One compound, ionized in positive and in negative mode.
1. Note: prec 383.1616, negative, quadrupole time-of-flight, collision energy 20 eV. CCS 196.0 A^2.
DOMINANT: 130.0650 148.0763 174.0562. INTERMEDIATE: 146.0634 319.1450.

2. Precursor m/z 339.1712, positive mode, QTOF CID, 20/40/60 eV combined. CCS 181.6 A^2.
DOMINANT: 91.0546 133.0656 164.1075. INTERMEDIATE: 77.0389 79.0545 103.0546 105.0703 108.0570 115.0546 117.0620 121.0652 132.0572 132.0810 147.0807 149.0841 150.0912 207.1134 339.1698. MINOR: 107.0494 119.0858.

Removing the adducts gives 338.1634 from 383.1616 as [M+HCOO]-; 338.1639 from 339.1712 as [M+H]+.
1. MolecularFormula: C20H22N2O3
2. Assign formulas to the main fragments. from the [M+H]+ precursor, 164.1075 C10H14NO+, 147.0807 C10H11O+, 133.0656 C9H9O+, 121.0652 C8H9O+, 91.0546 C7H7+
3. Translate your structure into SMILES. c1ccc(C2CC2NC(=O)NC2c3ccccc3CC2O)c(OC)c1
